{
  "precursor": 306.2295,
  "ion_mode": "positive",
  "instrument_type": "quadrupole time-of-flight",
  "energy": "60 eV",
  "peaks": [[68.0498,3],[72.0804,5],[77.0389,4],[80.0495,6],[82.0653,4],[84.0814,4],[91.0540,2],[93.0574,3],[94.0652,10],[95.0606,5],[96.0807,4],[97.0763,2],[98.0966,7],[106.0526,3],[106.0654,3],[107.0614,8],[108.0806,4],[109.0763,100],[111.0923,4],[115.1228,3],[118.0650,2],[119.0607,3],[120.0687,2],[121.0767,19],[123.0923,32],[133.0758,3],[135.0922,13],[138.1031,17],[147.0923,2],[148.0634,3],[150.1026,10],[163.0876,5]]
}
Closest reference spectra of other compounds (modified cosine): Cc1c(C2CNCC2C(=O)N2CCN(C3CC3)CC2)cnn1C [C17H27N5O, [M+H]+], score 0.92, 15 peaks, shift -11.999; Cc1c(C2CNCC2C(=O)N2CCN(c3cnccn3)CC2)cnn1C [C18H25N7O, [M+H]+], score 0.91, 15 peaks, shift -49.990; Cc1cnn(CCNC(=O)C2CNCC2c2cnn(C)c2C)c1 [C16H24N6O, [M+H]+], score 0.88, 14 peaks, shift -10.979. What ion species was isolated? [M+H]+. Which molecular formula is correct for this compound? C16H27N5O. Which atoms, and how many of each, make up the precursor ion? C16H28N5O+. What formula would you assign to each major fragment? 138.1031 C7H12N3+, 135.0922 C8H11N2+, 123.0923 C7H11N2+, 121.0767 C7H9N2+, 109.0763 C6H9N2+. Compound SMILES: Cc1c(C2CNCC2C(=O)N2CCNC(C)(C)C2)cnn1C.
